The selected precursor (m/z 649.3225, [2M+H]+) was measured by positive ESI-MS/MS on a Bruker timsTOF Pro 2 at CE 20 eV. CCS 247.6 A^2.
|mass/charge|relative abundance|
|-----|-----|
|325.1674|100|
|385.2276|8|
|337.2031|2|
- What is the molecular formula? C18H20N4O2
- Exercise: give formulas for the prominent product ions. 325.1674 C18H21N4O2+
- Double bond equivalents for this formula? 11
